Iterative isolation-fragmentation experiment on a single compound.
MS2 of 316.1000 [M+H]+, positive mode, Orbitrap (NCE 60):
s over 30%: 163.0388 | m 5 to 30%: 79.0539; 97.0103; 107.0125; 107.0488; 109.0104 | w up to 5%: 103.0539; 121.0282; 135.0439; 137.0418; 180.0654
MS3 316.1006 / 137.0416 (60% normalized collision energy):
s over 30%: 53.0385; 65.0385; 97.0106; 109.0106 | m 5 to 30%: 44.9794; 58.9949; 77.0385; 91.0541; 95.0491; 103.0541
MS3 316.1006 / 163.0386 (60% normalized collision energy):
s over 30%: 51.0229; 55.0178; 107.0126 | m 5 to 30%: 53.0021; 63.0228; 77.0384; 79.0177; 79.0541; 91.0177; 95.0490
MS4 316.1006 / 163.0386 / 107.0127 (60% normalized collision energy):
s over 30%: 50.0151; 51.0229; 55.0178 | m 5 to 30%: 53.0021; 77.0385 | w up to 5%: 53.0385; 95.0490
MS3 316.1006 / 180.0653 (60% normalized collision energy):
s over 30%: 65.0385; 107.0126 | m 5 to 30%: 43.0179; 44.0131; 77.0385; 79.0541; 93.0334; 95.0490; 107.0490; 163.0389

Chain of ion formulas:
C17H18NO3S+, minus C9H9NO3 gives C8H9S+
C17H18NO3S+, minus C8H11NS gives C9H7O3+, minus C3H4O gives C6H3O2+
C17H18NO3S+, minus C8H8S gives C9H10NO3+
Give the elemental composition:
C17H17NO3S
Best-matching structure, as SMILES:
O=C(NCC1(c2ccsc2)CC1)c1cccc2c1OCCO2
